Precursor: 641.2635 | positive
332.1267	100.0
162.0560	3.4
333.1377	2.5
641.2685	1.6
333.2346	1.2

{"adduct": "[2M+Na]+", "formula": "C16H20FNO4", "smiles": "CC(CCc1cccc(F)c1)C(=O)N1CCOC(C(=O)O)C1", "instrument": "Bruker timsTOF Pro 2", "collision_energy": "stepped 20/40/60 eV", "ccs": "241.3"}
